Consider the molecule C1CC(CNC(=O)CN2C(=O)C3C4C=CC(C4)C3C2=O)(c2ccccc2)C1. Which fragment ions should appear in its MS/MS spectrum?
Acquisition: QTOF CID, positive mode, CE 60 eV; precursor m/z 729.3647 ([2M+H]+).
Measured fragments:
mz,intensity
91.055,21
138.020,3
145.102,30
155.046,17
162.131,3
176.070,4
204.066,4
299.140,100
